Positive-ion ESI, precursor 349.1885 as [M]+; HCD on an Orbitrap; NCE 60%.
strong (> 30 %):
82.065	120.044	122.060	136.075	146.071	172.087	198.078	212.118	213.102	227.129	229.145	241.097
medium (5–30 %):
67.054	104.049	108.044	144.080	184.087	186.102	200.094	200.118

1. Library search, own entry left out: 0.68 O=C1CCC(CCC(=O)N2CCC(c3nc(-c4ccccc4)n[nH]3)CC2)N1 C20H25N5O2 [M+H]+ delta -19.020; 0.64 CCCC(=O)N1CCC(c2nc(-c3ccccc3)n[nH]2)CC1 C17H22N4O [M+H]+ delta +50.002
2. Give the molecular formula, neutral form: C20H23N5O
3. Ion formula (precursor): C20H23N5O+
